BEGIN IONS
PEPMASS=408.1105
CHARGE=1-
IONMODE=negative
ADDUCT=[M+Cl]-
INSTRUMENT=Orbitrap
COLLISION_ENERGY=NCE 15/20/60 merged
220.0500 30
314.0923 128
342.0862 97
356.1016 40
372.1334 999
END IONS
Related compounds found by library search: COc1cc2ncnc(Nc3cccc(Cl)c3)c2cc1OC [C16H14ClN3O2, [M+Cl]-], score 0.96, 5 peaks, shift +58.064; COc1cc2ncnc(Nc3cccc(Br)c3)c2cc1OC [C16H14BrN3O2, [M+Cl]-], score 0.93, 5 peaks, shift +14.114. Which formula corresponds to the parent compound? C22H19N3O3. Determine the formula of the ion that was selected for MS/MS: C22H19ClN3O3-. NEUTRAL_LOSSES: ClH (hydrogen chloride) to 372.1334. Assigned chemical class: Benzene and substituted derivatives / Diphenylethers. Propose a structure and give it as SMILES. COc1cc2ncnc(Nc3ccc(Oc4ccccc4)cc3)c2cc1OC.
